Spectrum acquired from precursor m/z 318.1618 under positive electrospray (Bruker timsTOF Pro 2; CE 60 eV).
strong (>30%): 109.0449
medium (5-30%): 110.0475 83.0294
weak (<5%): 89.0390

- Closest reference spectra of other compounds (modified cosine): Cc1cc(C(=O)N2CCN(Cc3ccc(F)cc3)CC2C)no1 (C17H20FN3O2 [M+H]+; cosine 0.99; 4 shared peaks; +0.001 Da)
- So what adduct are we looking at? [M+H]+
- Give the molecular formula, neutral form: C17H20FN3O2
- Which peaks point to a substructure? 109.0449 = fluorobenzyl
- SMILES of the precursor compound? Cc1cc(C(=O)N(Cc2cccc(F)c2)CC2CCCO2)[nH]n1
